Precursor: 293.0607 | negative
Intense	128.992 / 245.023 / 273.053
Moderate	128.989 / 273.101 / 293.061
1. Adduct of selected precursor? [M-H]-
2. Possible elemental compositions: C13H11F5O2 (+0.2 ppm), C11H8F2N6O2 (+1.0 ppm), C13H12ClFN4O (-1.3 ppm), C8H15ClN6O2S (+4.8 ppm), C13H14F4OS (-7.4 ppm); 56 CHNOPSFCl formulas within 10 ppm
3. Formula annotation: C13H12ClFN4O
4. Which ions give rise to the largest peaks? 273.053 C13H10ClN4O-, 245.023 C11H6ClN4O-, 128.992 C6H3ClF-
5. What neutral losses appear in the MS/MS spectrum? FH (hydrogen fluoride) to 273.053
6. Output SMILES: O=C(Nc1nnc2n1CCCC2)c1c(F)cccc1Cl
7. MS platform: Bruker timsTOF Pro 2
8. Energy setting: 20 eV
9. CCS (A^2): 166.8
